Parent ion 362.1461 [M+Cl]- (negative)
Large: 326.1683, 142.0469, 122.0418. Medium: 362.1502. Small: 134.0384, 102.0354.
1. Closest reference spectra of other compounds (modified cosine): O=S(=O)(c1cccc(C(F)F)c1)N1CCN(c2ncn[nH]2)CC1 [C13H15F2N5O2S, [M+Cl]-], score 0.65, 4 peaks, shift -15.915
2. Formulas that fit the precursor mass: C14H28F2NO3P (-2.4 ppm), C16H23F2N3O2 (+2.6 ppm), C10H26ClN7O3 (-5.7 ppm), C13H27F2N3O2S (-7.7 ppm); 29 CHNOPSFCl formulas within 10 ppm
3. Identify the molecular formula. C16H23F2N3O2
4. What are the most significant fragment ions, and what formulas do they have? 326.1683 C16H22F2N3O2-, 142.0469 C7H6F2N-
5. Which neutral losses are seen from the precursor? ClH (hydrogen chloride) to 326.1683
6. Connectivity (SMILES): CCC1CN(CCNC(=O)c2ccc(C(C)(F)F)nc2)CCO1
7. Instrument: Bruker timsTOF Pro 2
8. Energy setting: 20/40/60 eV combined
9. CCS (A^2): 189.1
